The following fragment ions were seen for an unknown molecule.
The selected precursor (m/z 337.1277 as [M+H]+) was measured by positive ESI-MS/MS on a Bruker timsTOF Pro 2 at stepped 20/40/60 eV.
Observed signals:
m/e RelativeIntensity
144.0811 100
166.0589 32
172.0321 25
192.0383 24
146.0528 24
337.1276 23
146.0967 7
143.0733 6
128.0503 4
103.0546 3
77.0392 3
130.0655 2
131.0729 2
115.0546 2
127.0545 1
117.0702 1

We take [M+H]+, so the intact neutral weighs 337.1277 - 1.0073 = 336.1204 Da.
Accurate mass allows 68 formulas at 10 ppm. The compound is C16H15F3N4O (+1.9 ppm, 10 rings plus double bonds).
Diagnostic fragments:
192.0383 C6H5F3N3O+, loss of C10H11N
172.0321 C6H4F2N3O+, loss of C10H12FN
166.0589 C5H7F3N3+, loss of C11H9NO
146.0967 C10H12N+, loss of C6H4F3N3O
146.0528 C5H6F2N3+, loss of C11H10FNO
144.0811 C10H10N+, loss of C6H6F3N3O
Pieces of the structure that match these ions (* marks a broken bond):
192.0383 *C(=O)Nc1cc(C(F)(F)F)nn1C
166.0589 *Nc1cc(C(F)(F)F)nn1C
146.0967 *Cc1cn(C)c2ccccc12
144.0811 *Cc1cn(C)c2ccccc12
Identification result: 2-(1-methyl-1H-indol-3-yl)-N-[1-methyl-3-(trifluoromethyl)-1H-pyrazol-5-yl]acetamide (C16H15F3N4O) with SMILES Cn1nc(C(F)(F)F)cc1NC(=O)Cc1cn(C)c2ccccc12.
